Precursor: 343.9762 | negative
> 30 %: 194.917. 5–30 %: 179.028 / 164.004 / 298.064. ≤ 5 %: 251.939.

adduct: [M-H]-
formula: C13H10Cl3N3O2
fragments: 251.939 C8H5Cl3NO2-; 194.917 C6H2Cl3O-
class: Phenol ethers
smiles: O=C(COc1c(Cl)cc(Cl)cc1Cl)NN=Cc1ccc[nH]1
instrument: Orbitrap ID-X
collision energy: stepped or merged NCE 15/20/60
